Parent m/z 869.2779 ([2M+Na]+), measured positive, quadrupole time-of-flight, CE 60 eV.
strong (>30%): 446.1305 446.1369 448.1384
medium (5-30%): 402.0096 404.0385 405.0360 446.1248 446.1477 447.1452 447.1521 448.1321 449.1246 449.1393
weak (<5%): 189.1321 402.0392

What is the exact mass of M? 423.1462. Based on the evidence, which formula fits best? C22H22ClN5O2. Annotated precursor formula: C44H44Cl2N10NaO4+.
